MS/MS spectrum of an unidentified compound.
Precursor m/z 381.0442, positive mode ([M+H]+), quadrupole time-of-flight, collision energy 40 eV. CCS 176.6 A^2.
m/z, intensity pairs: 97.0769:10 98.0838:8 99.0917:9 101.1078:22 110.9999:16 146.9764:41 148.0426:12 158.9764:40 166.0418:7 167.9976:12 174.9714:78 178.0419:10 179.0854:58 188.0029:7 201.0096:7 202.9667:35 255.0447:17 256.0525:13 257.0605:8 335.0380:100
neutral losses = CH2O2 (formic acid (or H2O + CO)) to 335.0380
formula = C14H18Cl2N2O4S
smiles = CS(=O)(=O)N1CCCN(C(C(=O)O)c2cccc(Cl)c2Cl)CC1
